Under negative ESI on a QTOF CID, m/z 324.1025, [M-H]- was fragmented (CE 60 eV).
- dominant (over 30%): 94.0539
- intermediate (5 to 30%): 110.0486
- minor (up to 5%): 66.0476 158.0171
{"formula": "C14H19N3O4S", "fragments": "94.0539 C5H6N2-", "rdbe": "7", "smiles": "COc1ccc(N(C)S(=O)(=O)c2c(C)n[nH]c2C)c(OC)c1", "name": "N-(2,4-dimethoxyphenyl)-N,3,5-trimethyl-1H-pyrazole-4-sulfonamide"}
